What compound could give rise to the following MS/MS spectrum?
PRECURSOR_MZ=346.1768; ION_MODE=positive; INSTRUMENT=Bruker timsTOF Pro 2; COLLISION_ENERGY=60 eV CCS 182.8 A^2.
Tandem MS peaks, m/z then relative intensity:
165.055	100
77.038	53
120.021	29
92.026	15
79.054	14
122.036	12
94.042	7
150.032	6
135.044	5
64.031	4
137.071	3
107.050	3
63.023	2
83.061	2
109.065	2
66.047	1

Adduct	[M+H]+
Neutral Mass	345.1689
Precursor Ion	C18H24N3O4+
Fragments	165.055 C9H9O3+; 79.054 C6H7+; 77.038 C6H5+
Formula	C18H23N3O4
Rdbe	9
Groups	methoxy, secondary amine, benzene ring, pyrazole
Smiles	COc1cc(CNCC2CCOC2c2ccnn2C)cc2c1OCO2
